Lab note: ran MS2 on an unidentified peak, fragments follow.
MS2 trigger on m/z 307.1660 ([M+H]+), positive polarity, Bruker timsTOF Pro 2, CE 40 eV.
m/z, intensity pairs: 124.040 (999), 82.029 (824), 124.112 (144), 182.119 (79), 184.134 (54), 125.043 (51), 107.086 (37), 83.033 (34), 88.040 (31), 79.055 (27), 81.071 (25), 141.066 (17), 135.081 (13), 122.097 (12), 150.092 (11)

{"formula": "C16H22N2O4", "smiles": "COC(=O)C1CC2CCCCC2N1C(=O)c1c(C)noc1C"}
